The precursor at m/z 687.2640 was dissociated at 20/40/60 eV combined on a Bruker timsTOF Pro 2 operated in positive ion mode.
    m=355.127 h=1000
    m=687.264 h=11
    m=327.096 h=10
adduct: [2M+Na]+
neutral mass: 332.1372
formula: C17H20N2O5
fragments: 355.127 C17H20N2NaO5+
smiles: n1c(C(=O)N2CCCc3cc(OC)cc(OC)c32)coc1OCC
